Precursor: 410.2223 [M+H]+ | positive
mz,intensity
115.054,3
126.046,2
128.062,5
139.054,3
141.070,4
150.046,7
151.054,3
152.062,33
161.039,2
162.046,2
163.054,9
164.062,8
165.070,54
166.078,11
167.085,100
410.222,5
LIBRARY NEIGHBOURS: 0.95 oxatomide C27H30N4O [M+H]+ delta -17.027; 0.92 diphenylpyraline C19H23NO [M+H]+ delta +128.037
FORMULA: C27H27N3O
FRAGMENTS: 167.085 C13H11+, 166.078 C13H10+, 165.070 C13H9+, 164.062 C13H8+, 163.054 C13H7+, 141.070 C11H9+, 128.062 C10H8+, 115.054 C9H7+
RDBE: 16
SMILES: C1CN(C(=O)Cc2c[nH]c3ccccc23)CCN1C(c1ccccc1)c1ccccc1
INSTRUMENT: Orbitrap ID-X, MSn scans merged into one pseudo-MS2
COLLISION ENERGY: NCE 15/20/30/40/60 merged
